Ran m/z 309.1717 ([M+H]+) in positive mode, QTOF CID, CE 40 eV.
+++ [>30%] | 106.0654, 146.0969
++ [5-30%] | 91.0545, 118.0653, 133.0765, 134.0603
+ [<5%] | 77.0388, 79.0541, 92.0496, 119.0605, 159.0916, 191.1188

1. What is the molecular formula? C18H20N4O
2. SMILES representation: NC(=O)C(NCCCn1cnc2ccccc21)c1ccccc1
